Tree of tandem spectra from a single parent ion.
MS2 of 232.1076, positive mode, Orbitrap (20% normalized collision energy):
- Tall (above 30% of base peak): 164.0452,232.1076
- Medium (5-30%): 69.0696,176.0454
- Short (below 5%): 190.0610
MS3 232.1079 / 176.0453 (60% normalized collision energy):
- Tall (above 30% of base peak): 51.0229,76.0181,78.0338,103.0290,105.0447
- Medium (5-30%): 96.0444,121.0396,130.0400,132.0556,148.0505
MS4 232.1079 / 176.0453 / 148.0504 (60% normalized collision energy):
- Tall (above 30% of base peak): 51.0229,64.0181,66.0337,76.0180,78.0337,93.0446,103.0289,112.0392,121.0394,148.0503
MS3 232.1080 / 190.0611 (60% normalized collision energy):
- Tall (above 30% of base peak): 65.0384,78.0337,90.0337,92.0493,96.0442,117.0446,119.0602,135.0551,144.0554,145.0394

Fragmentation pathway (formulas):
C12H14N3O2+, minus C4H8 gives C8H6N3O2+, minus CO gives C7H6N3O+
C12H14N3O2+, minus C3H6 gives C9H8N3O2+
1. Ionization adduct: [M+H]+
2. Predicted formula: C12H13N3O2
3. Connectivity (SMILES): CC(C1CC1)n1ncc2cc(C(=O)O)cnc21
